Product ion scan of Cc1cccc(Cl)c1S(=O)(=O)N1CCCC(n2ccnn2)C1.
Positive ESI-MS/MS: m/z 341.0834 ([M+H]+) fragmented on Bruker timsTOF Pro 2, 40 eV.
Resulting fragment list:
Weak (0-5%): [82.0657 [C5H8N+] 89.0392 [C7H5+] 141.0112 272.0512 [C12H15ClNO2S+]]
Medium (5-30%): [153.0225 [C5H5N4S+] 188.9782 [C7H6ClO2S+] 218.0045 [C8H9ClNO2S+]]
Strong (30-100%): [125.0160]
Collision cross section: 171.3
